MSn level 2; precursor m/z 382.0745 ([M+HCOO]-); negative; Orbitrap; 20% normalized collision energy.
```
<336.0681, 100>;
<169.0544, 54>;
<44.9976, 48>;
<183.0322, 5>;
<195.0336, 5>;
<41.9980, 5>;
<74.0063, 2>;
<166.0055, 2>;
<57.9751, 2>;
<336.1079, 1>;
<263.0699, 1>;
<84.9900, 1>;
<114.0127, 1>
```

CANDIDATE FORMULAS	C20H8FN5 (-0.2 ppm), C14H16ClN5OS (-0.3 ppm), C12H12FN7O2S (+1.7 ppm), C12H15N7OS2 (-4.9 ppm), C9H10F3N7O4 (+4.9 ppm); 46 CHNOPSFCl formulas within 5 ppm
FORMULA	C14H16ClN5OS
FRAGMENTS	336.0681 C14H15ClN5OS-, 195.0336 C9H8ClN2O-, 183.0322 C8H8ClN2O-, 169.0544 C8H10ClN2-, 41.9980 CNO-
NEUTRAL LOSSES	CH2O2 (formic acid from the adduct) to 336.0681
GROUPS	urea, benzene ring, aryl chloride
SMILES	Cc1nnc(N2CC(NC(=O)NCc3ccc(Cl)cc3)C2)s1
